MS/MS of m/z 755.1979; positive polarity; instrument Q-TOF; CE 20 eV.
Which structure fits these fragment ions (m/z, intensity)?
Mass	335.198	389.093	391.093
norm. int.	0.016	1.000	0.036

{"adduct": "[2M+Na]+", "neutral_mass": "366.1038", "formula": "C20H18N2O3S"}
